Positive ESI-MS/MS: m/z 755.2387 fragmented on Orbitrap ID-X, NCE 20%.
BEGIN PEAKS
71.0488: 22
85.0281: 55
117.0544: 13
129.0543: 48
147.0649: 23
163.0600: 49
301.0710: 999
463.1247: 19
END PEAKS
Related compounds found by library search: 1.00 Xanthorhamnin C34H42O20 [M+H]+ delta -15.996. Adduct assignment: [M+H]+. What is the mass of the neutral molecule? 754.2320. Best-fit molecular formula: C34H42O19. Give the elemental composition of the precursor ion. C34H43O19+. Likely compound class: Flavonoids / Flavonoid glycosides. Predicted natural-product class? Shikimates and Phenylpropanoids / Flavonoids / Flavonols. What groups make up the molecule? phenol; alcohol; methoxy; glycoside; benzene ring. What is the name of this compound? Catharticin. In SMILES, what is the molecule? COc1cc(O)c2c(=O)c(OC3OC(COC4OC(C)C(O)C(OC5OC(C)C(O)C(O)C5O)C4O)C(O)C(O)C3O)c(-c3ccc(O)cc3)oc2c1. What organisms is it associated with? Rhamnus thymifolius, Rhamnus disperma and 1 more.
